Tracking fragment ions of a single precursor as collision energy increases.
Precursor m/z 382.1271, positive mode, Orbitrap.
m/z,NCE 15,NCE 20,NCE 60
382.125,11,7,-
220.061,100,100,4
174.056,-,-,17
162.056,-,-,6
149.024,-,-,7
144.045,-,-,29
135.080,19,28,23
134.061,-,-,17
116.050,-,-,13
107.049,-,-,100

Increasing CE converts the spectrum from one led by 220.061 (C11H10NO4+) to one led by 107.049 (C7H7O+).
Anyone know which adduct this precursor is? [M+H]+. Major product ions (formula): 220.061 C11H10NO4+; 174.056 C10H8NO2+; 144.045 C9H6NO+; 135.080 C9H11O+; 134.061 C8H8NO+; 116.050 C8H6N+; 107.049 C7H7O+. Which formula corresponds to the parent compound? C21H19NO6. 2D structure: COc1cccc2cc(C(=O)Nc3ccc(C(=O)OC(C)C)cc3)c(=O)oc12.
